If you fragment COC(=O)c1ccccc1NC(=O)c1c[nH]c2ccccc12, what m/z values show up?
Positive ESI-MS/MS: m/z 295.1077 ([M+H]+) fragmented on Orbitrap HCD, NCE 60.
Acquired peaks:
strong (>30%): 144.045
medium (5-30%): 89.039 116.050
